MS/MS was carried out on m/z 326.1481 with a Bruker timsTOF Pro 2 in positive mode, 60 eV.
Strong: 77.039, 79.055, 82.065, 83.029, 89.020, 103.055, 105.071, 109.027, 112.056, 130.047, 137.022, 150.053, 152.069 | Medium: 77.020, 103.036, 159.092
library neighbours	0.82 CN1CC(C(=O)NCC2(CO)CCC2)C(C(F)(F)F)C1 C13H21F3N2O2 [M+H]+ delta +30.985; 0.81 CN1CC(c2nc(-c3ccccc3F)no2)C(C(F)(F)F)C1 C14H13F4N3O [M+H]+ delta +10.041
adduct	[M+H]+
neutral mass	325.1402
candidate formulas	C16H18F3N3O (+1.9 ppm), C10H23N5O5S (-3.6 ppm), C11H19N9OS (-7.7 ppm); 36 CHNOPSFCl formulas within 10 ppm
formula	C16H18F3N3O
fragments	152.069 C6H9F3N+, 150.053 C6H7F3N+, 109.027 C4H4F3+, 103.036 C5H5F2+, 89.020 C4H3F2+, 82.065 C5H8N+, 79.055 C6H7+, 77.039 C6H5+
diagnostic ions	77.039 = phenyl
smiles	c1cc(CC)ccc1-c1noc(C2CN(C)CC2C(F)(F)F)n1
name	3-(4-ethylphenyl)-5-[1-methyl-4-(trifluoromethyl)pyrrolidin-3-yl]-1,2,4-oxadiazole
